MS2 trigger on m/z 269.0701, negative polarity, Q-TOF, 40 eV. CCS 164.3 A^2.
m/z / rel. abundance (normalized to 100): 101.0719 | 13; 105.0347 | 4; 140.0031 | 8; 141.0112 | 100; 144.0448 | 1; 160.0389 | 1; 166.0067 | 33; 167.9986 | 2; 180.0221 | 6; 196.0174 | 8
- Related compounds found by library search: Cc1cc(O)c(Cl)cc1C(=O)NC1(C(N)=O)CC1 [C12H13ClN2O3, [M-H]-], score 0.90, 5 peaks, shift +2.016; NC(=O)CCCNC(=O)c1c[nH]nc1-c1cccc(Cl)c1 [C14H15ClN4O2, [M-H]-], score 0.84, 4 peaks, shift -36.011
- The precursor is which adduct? [M-H]-
- Anyone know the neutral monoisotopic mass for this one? 270.0771
- Which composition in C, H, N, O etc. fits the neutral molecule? C12H15ClN2O3
- PRECURSOR_FORMULA: C12H14ClN2O3-
- Translate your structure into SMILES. CCNC(=O)CNC(=O)c1cc(Cl)c(O)cc1C
